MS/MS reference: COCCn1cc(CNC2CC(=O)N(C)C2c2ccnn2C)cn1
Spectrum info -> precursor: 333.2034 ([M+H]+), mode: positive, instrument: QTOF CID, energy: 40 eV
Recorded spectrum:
81.046 = 26 (C4H5N2+)
83.061 = 2 (C4H7N2+)
95.062 = 9 (C5H7N2+)
107.061 = 2 (C6H7N2+)
109.077 = 5 (C6H9N2+)
133.077 = 4 (C8H9N2+)
139.087 = 100 (C7H11N2O+)
233.140 = 4 (C12H17N4O+)
